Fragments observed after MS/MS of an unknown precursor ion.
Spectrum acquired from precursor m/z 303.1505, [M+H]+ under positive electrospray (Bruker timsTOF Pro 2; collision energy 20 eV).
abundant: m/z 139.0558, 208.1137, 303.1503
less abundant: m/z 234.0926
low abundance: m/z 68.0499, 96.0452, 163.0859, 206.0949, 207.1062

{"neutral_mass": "302.1431", "precursor_ion": "C17H20FN2O2+", "fragments": "208.1137 C12H15FNO+; 139.0558 C8H8FO+", "formula": "C17H19FN2O2", "smiles": "COc1cccc(CN2CCC(Oc3cccnc3)C2)c1F"}
